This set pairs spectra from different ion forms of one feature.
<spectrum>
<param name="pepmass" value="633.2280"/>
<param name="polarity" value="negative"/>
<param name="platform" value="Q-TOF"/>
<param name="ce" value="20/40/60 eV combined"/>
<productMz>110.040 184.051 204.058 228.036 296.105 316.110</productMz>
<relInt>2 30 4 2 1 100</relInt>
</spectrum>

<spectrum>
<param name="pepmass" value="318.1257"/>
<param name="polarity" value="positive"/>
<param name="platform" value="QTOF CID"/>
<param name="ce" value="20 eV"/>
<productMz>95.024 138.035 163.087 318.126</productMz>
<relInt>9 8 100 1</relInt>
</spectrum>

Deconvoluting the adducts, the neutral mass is 317.1176 from 633.2280 as [2M-H]-; 317.1184 from 318.1257 as [M+H]+.
What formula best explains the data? C16H16FN3O3
Assigned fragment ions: from the [2M-H]- precursor, 316.110 C16H15FN3O3-, 204.058 C10H7FN3O-, 184.051 C10H6N3O-
Annotation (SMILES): O=C(O)c1ccc(F)c(NC(=O)c2ccn(C3CCCC3)n2)c1
Which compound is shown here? 3-(1-cyclopentyl-1H-pyrazole-3-amido)-4-fluorobenzoic acid
